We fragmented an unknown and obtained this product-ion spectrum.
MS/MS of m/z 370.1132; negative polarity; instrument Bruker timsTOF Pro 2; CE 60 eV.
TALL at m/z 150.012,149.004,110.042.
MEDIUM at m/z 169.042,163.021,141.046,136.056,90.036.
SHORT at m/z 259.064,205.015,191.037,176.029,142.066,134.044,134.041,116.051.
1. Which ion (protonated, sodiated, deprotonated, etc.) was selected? [M-H]-
2. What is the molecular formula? C20H19ClFN3O
3. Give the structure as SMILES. N1(C(=O)c2[nH]c3ccccc3c2Cl)CCC(Nc2ccc(F)cc2)CC1
